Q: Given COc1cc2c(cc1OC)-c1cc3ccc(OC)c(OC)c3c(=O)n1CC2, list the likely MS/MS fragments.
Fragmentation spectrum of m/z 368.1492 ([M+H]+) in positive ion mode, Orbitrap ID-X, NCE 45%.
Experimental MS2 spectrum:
M/Z | 310.1075 | 324.1231 | 335.1151 | 336.1230 | 338.1021 | 352.1177 | 353.1255 | 368.1490
Relative intensity | 51 | 66 | 33 | 21 | 999 | 28 | 336 | 29
annotation | C18H16NO4+ | C19H18NO4+ | C20H17NO4+ | C20H18NO4+ | C19H16NO5+ | C20H18NO5+ | C20H19NO5+ | C21H22NO5+
